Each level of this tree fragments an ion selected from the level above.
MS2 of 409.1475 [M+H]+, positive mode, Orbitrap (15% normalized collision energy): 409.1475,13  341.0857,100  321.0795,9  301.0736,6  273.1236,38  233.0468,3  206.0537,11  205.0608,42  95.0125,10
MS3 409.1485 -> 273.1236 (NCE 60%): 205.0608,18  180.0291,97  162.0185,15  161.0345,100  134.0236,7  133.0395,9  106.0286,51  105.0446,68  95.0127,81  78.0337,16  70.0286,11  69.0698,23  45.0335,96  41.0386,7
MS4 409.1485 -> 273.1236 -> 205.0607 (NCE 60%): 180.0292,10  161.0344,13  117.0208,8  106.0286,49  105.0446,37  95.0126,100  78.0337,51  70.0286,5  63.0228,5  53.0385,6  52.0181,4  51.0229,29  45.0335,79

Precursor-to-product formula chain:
C19H20F3N4O3+ -(C4H3F3N2)-> C15H17N2O3+ -(C5H8)-> C10H9N2O3+
{"formula": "C19H19F3N4O3", "smiles": "O=C(c1cc(-c2ccco2)on1)N(CCn1ccc(C(F)(F)F)n1)C1CCCC1"}
